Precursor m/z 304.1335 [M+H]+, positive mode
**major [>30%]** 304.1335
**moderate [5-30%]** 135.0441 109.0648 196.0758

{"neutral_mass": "303.1259", "formula": "C20H17NO2", "precursor_ion": "C20H18NO2+", "fragments": "196.0758 C13H10NO+, 135.0441 C8H7O2+, 109.0648 C7H9O+", "diagnostic_ions": "135.0441 = methylenedioxybenzyl or methoxybenzoyl", "smiles": "COc1cccc(C(=O)Nc2cccc(-c3ccccc3)c2)c1", "name": "N-[1,1'-biphenyl]-3-yl-3-methoxybenzamide", "instrument": "Orbitrap ID-X", "collision_energy": "20% (normalized)"}
